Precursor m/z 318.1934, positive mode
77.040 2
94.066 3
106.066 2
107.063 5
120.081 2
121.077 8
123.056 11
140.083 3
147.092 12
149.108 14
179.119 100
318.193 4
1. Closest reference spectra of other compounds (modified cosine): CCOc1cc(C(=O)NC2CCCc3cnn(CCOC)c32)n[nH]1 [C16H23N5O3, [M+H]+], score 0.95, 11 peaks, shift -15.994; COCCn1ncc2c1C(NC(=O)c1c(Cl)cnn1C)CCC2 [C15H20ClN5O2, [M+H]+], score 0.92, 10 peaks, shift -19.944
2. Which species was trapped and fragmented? [M+H]+
3. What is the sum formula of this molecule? C16H23N5O2
4. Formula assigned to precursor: C16H24N5O2+
5. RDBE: 8
6. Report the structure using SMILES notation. C1Cc2cnn(CCOC)c2C(NC(=O)c2nc(C)[nH]c2C)C1
7. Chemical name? N-[1-(2-methoxyethyl)-4,5,6,7-tetrahydro-1H-indazol-7-yl]-2,5-dimethyl-1H-imidazole-4-carboxamide
8. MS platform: Bruker timsTOF Pro 2
9. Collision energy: 20/40/60 eV combined
10. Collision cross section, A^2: 179.6
